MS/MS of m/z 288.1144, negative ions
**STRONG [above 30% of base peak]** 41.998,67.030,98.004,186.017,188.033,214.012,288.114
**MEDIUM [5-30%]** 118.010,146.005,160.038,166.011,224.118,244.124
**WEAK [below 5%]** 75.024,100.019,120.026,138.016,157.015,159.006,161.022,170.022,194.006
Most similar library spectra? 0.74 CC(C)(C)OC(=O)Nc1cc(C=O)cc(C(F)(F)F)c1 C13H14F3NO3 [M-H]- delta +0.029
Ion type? [M-H]-
Neutral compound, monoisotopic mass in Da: 289.1227
Possible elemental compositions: C15H16FN3O2 (-3.4 ppm), C8H21F2N5S2 (+3.6 ppm), C7H18ClF2N7O (-4.4 ppm); 12 CHNOPSFCl formulas within 5 ppm
Based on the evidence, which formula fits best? C15H16FN3O2
Inferred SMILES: O=C(O)c1cc(F)cc(N2CCC(n3cccn3)CC2)c1
Record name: 3-(4-(1H-PYRAZOL-1-YL)PIPERIDIN-1-YL)-5-FLUOROBENZOIC ACID
Instrument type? Orbitrap ID-X, MSn scans merged into one pseudo-MS2
Collision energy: stepped or merged NCE 20/30/40/60
